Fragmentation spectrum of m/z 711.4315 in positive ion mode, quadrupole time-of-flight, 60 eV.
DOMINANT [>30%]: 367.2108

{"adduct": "[2M+Na]+", "formula": "C19H28N4O2", "fragments": "367.2108 C19H28N4NaO2+"}
